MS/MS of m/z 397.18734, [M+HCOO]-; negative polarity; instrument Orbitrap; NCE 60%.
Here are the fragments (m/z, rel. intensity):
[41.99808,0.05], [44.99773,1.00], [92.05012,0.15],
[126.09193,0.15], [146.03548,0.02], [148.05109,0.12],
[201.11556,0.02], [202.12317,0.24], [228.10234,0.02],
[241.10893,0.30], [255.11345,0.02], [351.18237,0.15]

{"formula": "C20H24N4O2", "fragments": "351.18237 C20H23N4O2-, 241.10893 C13H13N4O-, 202.12317 C13H16NO-, 126.09193 C7H12NO-, 92.05012 C6H6N-", "diagnostic_ions": "41.99808 = cyanate", "smiles": "C(=O)(Nc1cccc(C(=O)Nc2cc3n(n2)CCC3)c1)C1CCCCC1"}
